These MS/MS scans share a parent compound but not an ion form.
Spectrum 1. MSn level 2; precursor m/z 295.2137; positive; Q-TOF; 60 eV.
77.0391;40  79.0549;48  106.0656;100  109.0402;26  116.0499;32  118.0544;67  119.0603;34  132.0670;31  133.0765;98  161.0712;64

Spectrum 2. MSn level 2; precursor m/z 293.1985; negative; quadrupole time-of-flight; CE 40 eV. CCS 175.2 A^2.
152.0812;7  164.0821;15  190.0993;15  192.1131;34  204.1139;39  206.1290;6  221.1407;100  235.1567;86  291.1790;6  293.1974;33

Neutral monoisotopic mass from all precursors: 294.2064 from 295.2137 as [M+H]+; 294.2058 from 293.1985 as [M-H]-.
FORMULA	C15H26N4O2
FRAGMENTS	from the [M-H]- precursor, 206.1290 C11H16N3O-, 204.1139 C11H14N3O-, 192.1131 C10H14N3O-, 164.0821 C8H10N3O-, 152.0812 C7H10N3O-
SMILES	CCC(O)CN1CCCC(c2n[nH]cc2C(=O)N(C)C)C1
